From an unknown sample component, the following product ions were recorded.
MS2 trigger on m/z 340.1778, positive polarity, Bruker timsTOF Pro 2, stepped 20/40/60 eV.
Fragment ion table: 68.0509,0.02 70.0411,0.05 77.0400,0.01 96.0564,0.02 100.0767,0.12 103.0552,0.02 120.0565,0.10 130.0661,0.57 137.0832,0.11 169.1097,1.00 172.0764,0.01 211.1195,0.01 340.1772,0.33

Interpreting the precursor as [M+H]+ gives M = 340.1778 - 1.0073, i.e. 339.1705 Da.
A 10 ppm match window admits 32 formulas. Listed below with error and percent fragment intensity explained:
C15H22FN5O3 -0.4 ppm, 100%
C18H21N5O2 +2.9 ppm, 100%
C13H22ClN9 +5.5 ppm, 100%
C13H19F2N9 -7.7 ppm, 100%
The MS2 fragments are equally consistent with C18H21N5O2 and with C13H22ClN9; C18H21N5O2 is the formula (+2.9 ppm, RDBE 11).
Given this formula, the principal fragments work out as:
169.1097 C7H13N4O+, loss of C11H9NO
137.0832 C6H9N4+, loss of C12H13NO2
130.0661 C9H8N+, loss of C9H14N4O2; indolylmethyl (quinolinium)
120.0565 C6H6N3+, loss of C12H16N2O2
100.0767 C5H10NO+, loss of C13H12N4O
70.0411 C2H4N3+, loss of C16H18N2O2
Record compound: 3-(1H-indol-3-yl)-1-[(2S,4R)-4-methoxy-2-(1H-1,2,4-triazol-5-yl)pyrrolidin-1-yl]propan-1-one [C18H21N5O2] COC1CC(c2ncn[nH]2)N(C(=O)CCc2c[nH]c3ccccc23)C1
